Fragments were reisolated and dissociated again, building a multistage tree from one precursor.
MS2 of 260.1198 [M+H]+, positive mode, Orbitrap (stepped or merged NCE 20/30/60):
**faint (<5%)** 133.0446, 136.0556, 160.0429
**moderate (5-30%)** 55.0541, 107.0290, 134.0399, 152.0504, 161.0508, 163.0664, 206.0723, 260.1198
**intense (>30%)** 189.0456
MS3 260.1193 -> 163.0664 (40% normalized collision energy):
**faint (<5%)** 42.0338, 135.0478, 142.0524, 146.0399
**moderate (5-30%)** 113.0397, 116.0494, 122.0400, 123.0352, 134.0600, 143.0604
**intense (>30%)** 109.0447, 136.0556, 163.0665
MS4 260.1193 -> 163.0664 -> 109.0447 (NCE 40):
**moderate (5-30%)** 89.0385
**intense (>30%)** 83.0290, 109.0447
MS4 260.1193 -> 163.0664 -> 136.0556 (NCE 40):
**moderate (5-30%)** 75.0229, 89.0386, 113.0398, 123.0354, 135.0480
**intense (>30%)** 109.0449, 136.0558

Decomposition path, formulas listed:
C14H15FN3O+ -(C5H7NO)-> C9H8FN2+ -(C2H2N2)-> C7H6F+
C14H15FN3O+ -(C5H7NO)-> C9H8FN2+ -(CHN)-> C8H7FN+
Formula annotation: C14H14FN3O
Proposed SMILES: O=C(NCC1CC1)c1cc(-c2ccn[nH]2)ccc1F
